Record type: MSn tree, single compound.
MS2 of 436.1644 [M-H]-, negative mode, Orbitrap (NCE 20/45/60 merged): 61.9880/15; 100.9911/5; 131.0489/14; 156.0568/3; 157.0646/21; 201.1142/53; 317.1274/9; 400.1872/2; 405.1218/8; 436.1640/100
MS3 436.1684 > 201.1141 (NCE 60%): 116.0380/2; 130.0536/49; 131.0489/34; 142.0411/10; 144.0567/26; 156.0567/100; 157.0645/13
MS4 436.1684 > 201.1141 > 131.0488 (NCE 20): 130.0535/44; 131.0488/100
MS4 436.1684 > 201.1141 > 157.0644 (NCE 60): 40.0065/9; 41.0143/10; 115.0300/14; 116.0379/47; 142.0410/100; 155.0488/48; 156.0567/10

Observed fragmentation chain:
C22H23ClN7O- -(C11H10ClN3O)-> C11H13N4- -(C2H6N)-> C9H7N3-
- What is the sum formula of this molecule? C22H24ClN7O
- Write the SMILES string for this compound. N(c1ccc(N2CCNCC2)cc1)c1ncc(Cl)c(Nc2ccccc2C(=O)NC)n1
